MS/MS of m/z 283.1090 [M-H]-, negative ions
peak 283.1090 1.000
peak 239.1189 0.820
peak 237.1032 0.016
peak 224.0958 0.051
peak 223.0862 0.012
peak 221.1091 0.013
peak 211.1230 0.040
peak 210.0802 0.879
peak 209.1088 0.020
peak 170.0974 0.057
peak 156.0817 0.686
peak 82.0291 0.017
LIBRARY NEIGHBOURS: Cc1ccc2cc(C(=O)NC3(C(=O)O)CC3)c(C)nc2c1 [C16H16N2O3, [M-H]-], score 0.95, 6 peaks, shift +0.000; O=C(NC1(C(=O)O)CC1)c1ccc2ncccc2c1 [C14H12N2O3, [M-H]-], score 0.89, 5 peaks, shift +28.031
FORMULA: C16H16N2O3
PRECURSOR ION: C16H15N2O3-
NEUTRAL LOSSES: CO2 (carbon dioxide) to 239.1189
NAME: 1-(2,6-dimethylquinoline-3-amido)cyclopropane-1-carboxylic acid
SMILES: Cc1ccc2nc(C)c(C(=O)NC3(C(=O)O)CC3)cc2c1
INSTRUMENT: Bruker timsTOF Pro 2
COLLISION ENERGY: 20 eV
CCS: 176.2
